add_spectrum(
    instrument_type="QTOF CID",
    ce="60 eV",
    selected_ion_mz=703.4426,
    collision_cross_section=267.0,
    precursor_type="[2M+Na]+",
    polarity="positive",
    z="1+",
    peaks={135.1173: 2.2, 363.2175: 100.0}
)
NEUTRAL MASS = 340.2263
FORMULA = C20H28N4O
RDBE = 9
GROUPS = amide, nitrile, pyrazole
NAME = N-(adamantan-1-yl)-N-(2-cyanoethyl)-1-(propan-2-yl)-1H-pyrazole-5-carboxamide
SMILES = C12CC3CC(C1)CC(N(CCC#N)C(=O)c1ccnn1C(C)C)(C3)C2
